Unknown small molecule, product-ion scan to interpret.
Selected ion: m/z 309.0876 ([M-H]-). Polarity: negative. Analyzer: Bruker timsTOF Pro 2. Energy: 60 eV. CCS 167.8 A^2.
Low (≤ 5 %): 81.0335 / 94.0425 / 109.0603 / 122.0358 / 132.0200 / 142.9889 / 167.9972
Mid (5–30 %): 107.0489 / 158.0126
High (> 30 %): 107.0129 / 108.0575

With [M-H]- as the ion type, we get M = 309.0876 + 1.0073 = 310.0949.
Taking C12H15ClN6O2 from the 59 candidates at 10 ppm (+1.2 ppm error, RDBE 8).
Here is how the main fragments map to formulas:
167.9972 C6H3ClN3O-, loss of C6H11N3O
158.0126 C5H5ClN3O-, loss of C7H9N3O
122.0358 C5H4N3O-, loss of C7H10ClN3O
108.0575 C5H6N3-, loss of C7H8ClN3O2
81.0335 C5H5O-, loss of C7H9ClN6O
Confirmed: C1(CNc2nc(OC)ncc2Cl)CCC(c2ncn[nH]2)O1 (C12H15ClN6O2).
